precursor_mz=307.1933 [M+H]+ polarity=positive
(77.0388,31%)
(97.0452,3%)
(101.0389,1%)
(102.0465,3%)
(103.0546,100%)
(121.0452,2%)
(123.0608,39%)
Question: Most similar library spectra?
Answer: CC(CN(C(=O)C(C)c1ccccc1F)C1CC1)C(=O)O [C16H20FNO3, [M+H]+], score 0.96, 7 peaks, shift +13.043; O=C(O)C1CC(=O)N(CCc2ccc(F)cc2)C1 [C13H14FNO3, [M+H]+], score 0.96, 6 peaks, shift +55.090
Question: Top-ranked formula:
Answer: C16H23FN4O
Question: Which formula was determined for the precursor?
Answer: C16H24FN4O+
Question: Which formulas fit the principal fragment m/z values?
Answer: 123.0608 C8H8F+, 103.0546 C8H7+, 77.0388 C6H5+
Question: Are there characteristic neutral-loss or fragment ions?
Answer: 77.0388 = phenyl
Question: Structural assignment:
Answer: CCCN(CCc1cccc(F)c1)Cc1nc(N(C)C)no1
Question: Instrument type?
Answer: Bruker timsTOF Pro 2
Question: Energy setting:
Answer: 60 eV
Question: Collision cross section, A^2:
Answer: 169.4
